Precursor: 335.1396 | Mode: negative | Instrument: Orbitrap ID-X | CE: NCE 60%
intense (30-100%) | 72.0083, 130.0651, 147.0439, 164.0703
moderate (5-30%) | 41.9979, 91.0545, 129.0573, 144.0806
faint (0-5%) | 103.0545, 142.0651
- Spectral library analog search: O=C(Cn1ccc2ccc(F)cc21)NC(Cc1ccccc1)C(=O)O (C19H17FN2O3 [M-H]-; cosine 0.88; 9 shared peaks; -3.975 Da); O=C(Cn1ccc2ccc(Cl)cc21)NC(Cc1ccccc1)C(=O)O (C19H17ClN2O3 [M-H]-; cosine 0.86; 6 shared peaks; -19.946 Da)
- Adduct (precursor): [M-H]-
- Which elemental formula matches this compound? C20H20N2O3
- Major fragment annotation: 147.0439 C9H7O2-, 130.0651 C9H8N-, 72.0083 C2H2NO2-
- Precursor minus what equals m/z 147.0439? C11H12N2O
- Diagnostic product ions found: 41.9979 = cyanate
- SMILES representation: Cc1cc2ccccc2n1CC(=O)NC(Cc1ccccc1)C(=O)O
- So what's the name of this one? EiM08-12773
